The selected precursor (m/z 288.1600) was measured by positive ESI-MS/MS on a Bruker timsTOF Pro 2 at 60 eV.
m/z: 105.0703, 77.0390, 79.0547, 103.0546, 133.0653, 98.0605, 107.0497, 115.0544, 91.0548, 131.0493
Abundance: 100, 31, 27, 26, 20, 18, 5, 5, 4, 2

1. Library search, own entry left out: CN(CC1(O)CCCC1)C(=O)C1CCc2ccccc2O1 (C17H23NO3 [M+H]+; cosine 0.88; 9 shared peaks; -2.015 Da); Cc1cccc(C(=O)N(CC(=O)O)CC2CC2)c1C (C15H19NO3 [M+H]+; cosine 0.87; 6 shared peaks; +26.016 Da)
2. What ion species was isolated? [M+H]+
3. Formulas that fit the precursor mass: C9H23ClFN5O2 (+1.0 ppm), C17H21NO3 (+2.0 ppm), C7H19F2N7O3 (+3.4 ppm), C15H18FN5 (-6.6 ppm); 16 CHNOPSFCl formulas within 10 ppm
4. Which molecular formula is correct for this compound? C17H21NO3
5. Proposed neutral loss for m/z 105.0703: C9H13NO3
6. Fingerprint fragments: 91.0548 = benzyl/tropylium; 77.0390 = phenyl
7. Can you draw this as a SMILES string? O=C(C1CCc2ccccc2O1)N1CCOCC12CCC2
8. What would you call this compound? 5-(3,4-dihydro-2H-1-benzopyran-2-carbonyl)-8-oxa-5-azaspiro[3.5]nonane
